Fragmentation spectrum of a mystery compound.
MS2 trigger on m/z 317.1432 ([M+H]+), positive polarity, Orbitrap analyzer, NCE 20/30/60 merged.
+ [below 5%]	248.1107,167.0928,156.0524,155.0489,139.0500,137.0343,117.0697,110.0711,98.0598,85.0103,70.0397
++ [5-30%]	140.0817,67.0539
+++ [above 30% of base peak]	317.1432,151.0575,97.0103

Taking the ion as [M+H]+, the neutral mass is 317.1432 - 1.0073 = 316.1359 Da.
Formula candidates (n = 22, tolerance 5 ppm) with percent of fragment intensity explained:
C16H20N4OS +0.4 ppm, 98%
C13H21FN4O2S -3.2 ppm, 98%
C15H24O5S +4.7 ppm, 86%
C14H25N2O2PS -4.8 ppm, 90%
Candidate C16H20N4OS preferred (+0.4 ppm, RDBE 9); candidates such as C13H21FN4O2S achieve the same coverage only with more heteroatom kinds.
Candidate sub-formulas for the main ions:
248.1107 C14H18NOS+, loss of C2H3N3
167.0928 C7H11N4O+, loss of C9H10S
151.0575 C9H11S+, loss of C7H10N4O
97.0103 C5H5S+, loss of C11H16N4O
67.0539 C5H7+, loss of C11H14N4OS
The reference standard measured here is (3-((1H-1,2,4-triazol-1-yl)methyl)azetidin-1-yl)(1-(thiophen-2-yl)cyclopentyl)methanone, C16H20N4OS, O=C(N1CC(Cn2cncn2)C1)C1(c2cccs2)CCCC1.
